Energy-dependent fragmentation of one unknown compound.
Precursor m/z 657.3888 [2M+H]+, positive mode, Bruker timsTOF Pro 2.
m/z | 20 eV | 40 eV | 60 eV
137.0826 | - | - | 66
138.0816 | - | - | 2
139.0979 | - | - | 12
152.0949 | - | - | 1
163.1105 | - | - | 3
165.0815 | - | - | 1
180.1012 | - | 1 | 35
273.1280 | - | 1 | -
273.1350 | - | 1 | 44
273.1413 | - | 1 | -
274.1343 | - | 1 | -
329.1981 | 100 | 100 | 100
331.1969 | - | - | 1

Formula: C18H24N4O2
Smiles: Cc1nnc2n1CCN(C(=O)COc1ccccc1C(C)(C)C)C2
